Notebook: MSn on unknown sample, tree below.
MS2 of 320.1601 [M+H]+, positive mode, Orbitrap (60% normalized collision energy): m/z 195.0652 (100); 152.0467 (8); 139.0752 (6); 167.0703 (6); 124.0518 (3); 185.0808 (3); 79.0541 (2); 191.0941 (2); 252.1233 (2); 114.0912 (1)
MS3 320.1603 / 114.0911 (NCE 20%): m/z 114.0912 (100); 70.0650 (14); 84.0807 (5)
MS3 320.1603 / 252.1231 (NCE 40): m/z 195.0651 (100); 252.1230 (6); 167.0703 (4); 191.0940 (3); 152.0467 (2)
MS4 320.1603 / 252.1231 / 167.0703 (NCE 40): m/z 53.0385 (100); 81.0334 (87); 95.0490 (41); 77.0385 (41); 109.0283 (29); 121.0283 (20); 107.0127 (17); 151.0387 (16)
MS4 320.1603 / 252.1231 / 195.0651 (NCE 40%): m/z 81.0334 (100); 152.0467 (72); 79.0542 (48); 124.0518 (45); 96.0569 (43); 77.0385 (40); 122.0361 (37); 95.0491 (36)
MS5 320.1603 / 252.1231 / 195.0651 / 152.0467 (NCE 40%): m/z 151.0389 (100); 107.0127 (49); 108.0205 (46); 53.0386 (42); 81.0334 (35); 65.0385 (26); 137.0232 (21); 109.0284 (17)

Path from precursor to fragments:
C16H22N3O4+, minus C3H4N2 gives C13H18NO4+, minus C4H7NO gives C9H11O3+
C16H22N3O4+, minus C3H4N2 gives C13H18NO4+, minus C3H7N gives C10H11O4+, minus C2H3O gives C8H8O3+
formula: C16H21N3O4
smiles: COc1cc(C(=O)NCCCn2ccnc2)cc(OC)c1OC
